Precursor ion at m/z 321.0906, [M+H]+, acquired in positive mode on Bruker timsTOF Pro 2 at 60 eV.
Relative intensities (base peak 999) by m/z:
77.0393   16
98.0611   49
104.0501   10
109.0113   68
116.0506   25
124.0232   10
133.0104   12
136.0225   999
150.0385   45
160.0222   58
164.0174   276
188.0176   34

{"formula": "C15H16N2O4S", "smiles": "C(C(=O)N1CCC(C(=O)O)C1)C1Sc2ccccc2NC1=O"}
